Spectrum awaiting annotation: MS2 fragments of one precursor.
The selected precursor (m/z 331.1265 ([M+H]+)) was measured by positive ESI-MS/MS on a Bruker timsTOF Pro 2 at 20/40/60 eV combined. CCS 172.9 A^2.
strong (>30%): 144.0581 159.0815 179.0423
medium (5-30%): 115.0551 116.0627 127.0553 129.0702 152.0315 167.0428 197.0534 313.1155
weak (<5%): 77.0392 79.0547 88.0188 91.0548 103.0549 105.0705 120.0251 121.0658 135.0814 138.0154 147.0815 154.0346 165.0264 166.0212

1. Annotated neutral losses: H2O (water) to 313.1155
2. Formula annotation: C18H16F2N2O2
3. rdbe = 11
4. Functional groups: alcohol, methoxy, aniline nitrogen, nitrile, benzene ring, pyrrolidine, aryl fluoride
5. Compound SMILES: COc1cccc(C2CC(O)CN2c2c(F)cc(C#N)cc2F)c1
